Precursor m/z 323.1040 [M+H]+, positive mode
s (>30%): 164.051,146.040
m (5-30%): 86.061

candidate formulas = C21H13F3 (-0.7 ppm), C15H15FN2O5 (+0.7 ppm), C14H16FN4O2P (-8.6 ppm), C12H19FN2O5S (-9.8 ppm); 71 CHNOPSFCl formulas within 10 ppm
formula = C15H15FN2O5
fragments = 164.051 C9H7FNO+; 146.040 C9H5FN+; 86.061 C4H8NO+
smiles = O=C1CC(C(=O)N2CCOC(C(=O)O)C2)c2ccc(F)cc2N1
instrument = Bruker timsTOF Pro 2
collision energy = 40 eV
ccs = 168.5
